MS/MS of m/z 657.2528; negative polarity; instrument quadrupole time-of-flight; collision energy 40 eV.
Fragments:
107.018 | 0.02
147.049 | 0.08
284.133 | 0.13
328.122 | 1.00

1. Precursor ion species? [2M-H]-
2. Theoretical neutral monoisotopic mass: 329.1297
3. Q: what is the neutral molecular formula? C15H23NO5S
4. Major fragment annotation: 328.122 C15H22NO5S-, 284.133 C14H22NO3S-, 147.049 C6H11O2S-
5. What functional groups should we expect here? carboxylic acid; amide; sulfone; pyrrolidine
6. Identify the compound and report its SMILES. CC(C)(C(=O)N1CCC2(C(=O)O)CCCC12)S(=O)(=O)C1CC1
